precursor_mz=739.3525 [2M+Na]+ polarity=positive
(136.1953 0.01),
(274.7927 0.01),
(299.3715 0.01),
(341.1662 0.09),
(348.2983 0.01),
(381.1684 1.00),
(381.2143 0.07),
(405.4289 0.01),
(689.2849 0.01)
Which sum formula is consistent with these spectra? C19H23FN4O2
Instrument: Bruker timsTOF Pro 2
CE: 40 eV
CCS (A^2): 262.0
